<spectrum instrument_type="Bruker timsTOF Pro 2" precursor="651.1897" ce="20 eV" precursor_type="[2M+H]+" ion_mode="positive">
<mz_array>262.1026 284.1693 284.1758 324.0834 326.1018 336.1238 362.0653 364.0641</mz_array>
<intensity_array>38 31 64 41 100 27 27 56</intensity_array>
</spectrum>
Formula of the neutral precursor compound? C16H20ClNO2S. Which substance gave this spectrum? N-[4-chloro-3-(methanesulfinylmethyl)phenyl]-2-(cyclohex-1-en-1-yl)acetamide. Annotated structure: CS(=O)Cc1cc(NC(=O)CC2=CCCCC2)ccc1Cl.
